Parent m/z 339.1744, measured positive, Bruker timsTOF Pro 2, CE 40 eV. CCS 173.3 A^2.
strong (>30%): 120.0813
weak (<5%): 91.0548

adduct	[M+H]+
formula	C17H26N2O3S
smiles	Cc1ccccc1N(CC(=O)N1CCCCCCC1)S(C)(=O)=O
